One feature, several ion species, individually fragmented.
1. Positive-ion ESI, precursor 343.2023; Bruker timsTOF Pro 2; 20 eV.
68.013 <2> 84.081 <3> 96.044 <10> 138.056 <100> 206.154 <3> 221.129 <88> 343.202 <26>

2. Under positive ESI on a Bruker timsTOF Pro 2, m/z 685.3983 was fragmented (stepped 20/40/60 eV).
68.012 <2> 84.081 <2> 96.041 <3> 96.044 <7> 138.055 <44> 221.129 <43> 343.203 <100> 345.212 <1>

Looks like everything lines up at 342.1950 from 343.2023 as [M+H]+; 342.1955 from 685.3983 as [2M+H]+ neutral.
- What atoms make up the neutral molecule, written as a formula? C20H26N2O3
- Formula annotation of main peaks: from the [2M+H]+ precursor, 343.203 C20H27N2O3+, 221.129 C12H17N2O2+, 138.055 C7H8NO2+, 96.044 C5H6NO+
- Identify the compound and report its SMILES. o1nc(CC)c(C(=O)N2CCC(Oc3c(C)cccc3C)CC2)c1C
